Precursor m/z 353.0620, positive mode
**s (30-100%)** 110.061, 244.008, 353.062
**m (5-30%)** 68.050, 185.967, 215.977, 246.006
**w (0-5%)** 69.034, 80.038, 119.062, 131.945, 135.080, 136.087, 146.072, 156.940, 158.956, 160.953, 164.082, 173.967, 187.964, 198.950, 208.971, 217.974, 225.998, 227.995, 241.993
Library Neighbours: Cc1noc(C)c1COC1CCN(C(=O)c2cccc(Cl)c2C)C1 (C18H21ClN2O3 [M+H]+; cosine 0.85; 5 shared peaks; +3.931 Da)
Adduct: [M+H]+
Neutral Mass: 352.0535
Formula: C14H17BrN4O2
Precursor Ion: C14H18BrN4O2+
Smiles: Cc1noc(C)c1COC1CCN(c2ncncc2Br)C1
Name: 5-bromo-4-{3-[(3,5-dimethyl-1,2-oxazol-4-yl)methoxy]pyrrolidin-1-yl}pyrimidine
Instrument: Bruker timsTOF Pro 2
Collision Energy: 20/40/60 eV combined
Ccs: 162.8
